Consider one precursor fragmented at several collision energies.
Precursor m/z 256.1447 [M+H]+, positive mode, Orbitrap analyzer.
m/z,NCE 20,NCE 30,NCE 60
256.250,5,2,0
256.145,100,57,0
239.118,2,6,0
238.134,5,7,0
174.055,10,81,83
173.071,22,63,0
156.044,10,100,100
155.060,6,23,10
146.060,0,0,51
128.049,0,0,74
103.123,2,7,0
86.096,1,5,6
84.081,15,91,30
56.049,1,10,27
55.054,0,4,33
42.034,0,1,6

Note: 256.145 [C15H18N3O+] is the top peak at low CE, replaced by 156.044 [C10H6NO+] once the energy is high.
- Formula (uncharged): C15H17N3O
- What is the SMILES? O=C(NC1CCNCC1)c1cccc2cccnc12
